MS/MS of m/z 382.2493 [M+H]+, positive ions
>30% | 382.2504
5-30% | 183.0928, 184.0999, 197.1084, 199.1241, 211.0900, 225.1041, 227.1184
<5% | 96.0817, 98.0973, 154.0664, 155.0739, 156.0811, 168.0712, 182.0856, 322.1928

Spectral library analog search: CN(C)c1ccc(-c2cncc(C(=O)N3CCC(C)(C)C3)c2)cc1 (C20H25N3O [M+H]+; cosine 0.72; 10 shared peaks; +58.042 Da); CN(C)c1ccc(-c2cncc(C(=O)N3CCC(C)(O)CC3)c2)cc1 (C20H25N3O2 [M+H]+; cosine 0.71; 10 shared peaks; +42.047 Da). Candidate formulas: C23H31N3O2 (+1.0 ppm), C15H35N5O4S (+2.7 ppm), C13H32FN9OS (-3.8 ppm), C19H37ClFNO3 (-6.8 ppm), C21H30F3N3 (+7.5 ppm); 33 CHNOPSFCl formulas within 10 ppm. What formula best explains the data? C23H31N3O2. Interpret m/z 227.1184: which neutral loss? C9H17NO. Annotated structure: CCCOC1CCCN(C(=O)c2cncc(-c3ccc(N(C)C)cc3)c2)CC1. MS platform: Bruker timsTOF Pro 2. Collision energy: 20/40/60 eV combined. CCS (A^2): 202.9.
